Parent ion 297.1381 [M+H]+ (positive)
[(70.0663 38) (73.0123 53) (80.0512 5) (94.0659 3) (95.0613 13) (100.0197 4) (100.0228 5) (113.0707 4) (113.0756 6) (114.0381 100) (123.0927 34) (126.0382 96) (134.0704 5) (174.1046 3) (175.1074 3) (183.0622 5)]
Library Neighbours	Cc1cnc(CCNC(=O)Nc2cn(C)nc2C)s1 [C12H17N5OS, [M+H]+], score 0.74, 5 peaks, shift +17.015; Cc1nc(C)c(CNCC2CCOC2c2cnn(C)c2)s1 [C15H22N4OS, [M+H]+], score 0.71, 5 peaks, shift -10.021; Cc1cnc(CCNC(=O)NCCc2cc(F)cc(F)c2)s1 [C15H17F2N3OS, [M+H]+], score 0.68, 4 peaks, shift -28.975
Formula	C13H20N4O2S
Fragments	126.0382 C6H8NS+, 123.0927 C7H11N2+, 114.0381 C5H8NS+, 95.0613 C5H7N2+, 70.0663 C4H8N+
Diagnostic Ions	70.0663 = pyrrolinium (proline/pyrrolidine immonium)
Smiles	C1(C(=O)N(C)CCc2ncc(C)s2)CCCN1C(N)=O
Instrument	Bruker timsTOF Pro 2
Collision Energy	60 eV
Ccs	161.6
